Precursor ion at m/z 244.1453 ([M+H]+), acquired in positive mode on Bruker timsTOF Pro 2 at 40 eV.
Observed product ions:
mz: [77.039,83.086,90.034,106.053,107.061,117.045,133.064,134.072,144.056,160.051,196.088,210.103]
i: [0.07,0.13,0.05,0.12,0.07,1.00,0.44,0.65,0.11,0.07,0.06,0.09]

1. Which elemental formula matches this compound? C14H17N3O
2. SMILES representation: C=C(C)CC(C)C(=O)Nc1cc2cc[nH]c2cn1
3. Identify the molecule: 2,4-dimethyl-N-{1H-pyrrolo[2,3-c]pyridin-5-yl}pent-4-enamide
